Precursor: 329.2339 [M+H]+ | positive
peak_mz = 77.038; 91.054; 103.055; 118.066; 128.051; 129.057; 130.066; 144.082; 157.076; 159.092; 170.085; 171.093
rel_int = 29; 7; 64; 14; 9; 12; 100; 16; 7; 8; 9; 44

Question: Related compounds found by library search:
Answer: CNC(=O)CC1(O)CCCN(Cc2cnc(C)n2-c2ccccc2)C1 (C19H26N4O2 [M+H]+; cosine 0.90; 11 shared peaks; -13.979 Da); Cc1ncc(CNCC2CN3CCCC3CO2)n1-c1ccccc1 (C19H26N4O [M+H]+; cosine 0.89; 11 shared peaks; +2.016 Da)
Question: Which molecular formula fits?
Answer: C19H28N4O
Question: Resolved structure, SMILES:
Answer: n1(-c2ccccc2)c(CNCCN2CCC(OC)CC2)cnc1C
Question: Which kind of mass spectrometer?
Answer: Bruker timsTOF Pro 2
Question: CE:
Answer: 60 eV
Question: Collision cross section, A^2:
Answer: 177.1
